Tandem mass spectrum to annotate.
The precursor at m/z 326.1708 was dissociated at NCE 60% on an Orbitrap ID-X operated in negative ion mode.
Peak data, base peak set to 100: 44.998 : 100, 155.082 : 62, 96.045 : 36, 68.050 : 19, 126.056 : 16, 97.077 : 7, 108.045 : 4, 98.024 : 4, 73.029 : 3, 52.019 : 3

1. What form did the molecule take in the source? [M+HCOO]-
2. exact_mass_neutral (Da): 281.1739
3. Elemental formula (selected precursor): C15H24N3O5-
4. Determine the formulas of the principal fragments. 155.082 C7H11N2O2-; 126.056 C6H8NO2-; 97.077 C5H9N2-; 96.045 C5H6NO-; 68.050 C4H6N-
5. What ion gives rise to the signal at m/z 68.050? C4H6N-
6. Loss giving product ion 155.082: C8H13NO3
7. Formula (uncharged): C14H23N3O3
8. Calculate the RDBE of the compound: 5
9. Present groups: lactam; urea; piperidine
10. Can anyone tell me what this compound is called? N-cyclohexyl-3-oxo-1-oxa-4,8-diazaspiro[4.5]decane-8-carboxamide
11. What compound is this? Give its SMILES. O=C1COC2(CCN(C(=O)NC3CCCCC3)CC2)N1
